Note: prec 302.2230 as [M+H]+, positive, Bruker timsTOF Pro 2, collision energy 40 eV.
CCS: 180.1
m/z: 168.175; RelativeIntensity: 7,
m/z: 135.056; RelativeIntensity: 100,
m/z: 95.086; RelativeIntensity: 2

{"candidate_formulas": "C18H27N3O (+1.0 ppm), C15H28FN3O2 (-2.8 ppm), C17H32ClNO (-5.0 ppm), C11H24FN9 (+6.2 ppm); 7 CHNOPSFCl formulas within 10 ppm", "formula": "C18H27N3O", "fragments": "168.175 C11H22N+, 135.056 C7H7N2O+", "groups": "urea; pyridine; piperidine", "name": "5-methyl-N-(6-methylpyridin-3-yl)-2-azaspiro[5.5]undecane-2-carboxamide", "smiles": "Cc1ccc(NC(=O)N2CCC(C)C3(CCCCC3)C2)cn1"}
